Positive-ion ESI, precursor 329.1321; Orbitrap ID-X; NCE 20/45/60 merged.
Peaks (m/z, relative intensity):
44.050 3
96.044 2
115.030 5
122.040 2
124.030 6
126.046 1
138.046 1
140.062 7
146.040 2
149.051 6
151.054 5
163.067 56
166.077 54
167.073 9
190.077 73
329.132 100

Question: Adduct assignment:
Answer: [M+H]+
Question: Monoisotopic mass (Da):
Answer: 328.1248
Question: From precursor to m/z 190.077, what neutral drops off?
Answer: C6H6FN3
Question: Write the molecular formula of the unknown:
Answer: C16H14F2N6
Question: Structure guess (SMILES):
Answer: Fc1cnc(N2CCN(c3ncnc4ccc(F)cc34)CC2)nc1
